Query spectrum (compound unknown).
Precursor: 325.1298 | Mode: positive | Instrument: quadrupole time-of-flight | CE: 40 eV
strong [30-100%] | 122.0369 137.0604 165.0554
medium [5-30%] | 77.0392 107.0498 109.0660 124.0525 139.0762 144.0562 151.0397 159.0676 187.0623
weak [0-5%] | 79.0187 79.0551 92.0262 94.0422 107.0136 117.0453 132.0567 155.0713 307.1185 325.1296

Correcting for [M+H]+, the parent compound comes out at 325.1298 - 1.0073 = 324.1225 Da.
Elemental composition C17H16N4O3 (+0.9 ppm, RDBE 12), picked from 52 formulas within 10 ppm.
Can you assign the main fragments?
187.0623 C9H7N4O+, loss of C8H10O2
165.0554 C9H9O3+, loss of C8H8N4
159.0676 C8H7N4+, loss of C9H10O3
144.0562 C8H6N3+, loss of C9H11NO3
139.0762 C8H11O2+, loss of C9H6N4O
137.0604 C8H9O2+, loss of C9H8N4O
109.0660 C7H9O+, loss of C10H8N4O2
107.0498 C7H7O+, loss of C10H10N4O2
77.0392 C6H5+, loss of C11H12N4O3; phenyl
Fragment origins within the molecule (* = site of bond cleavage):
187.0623 *C(=O)Nc1cccc(-c2nnc[nH]2)c1
165.0554 *C(=O)c1cc(OC)cc(OC)c1
159.0676 *Nc1cccc(-c2nnc[nH]2)c1
144.0562 *c1cccc(-c2nnc[nH]2)c1
Taken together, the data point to COc1cc(OC)cc(C(=O)Nc2cccc(-c3nnc[nH]3)c2)c1 (C17H16N4O3).
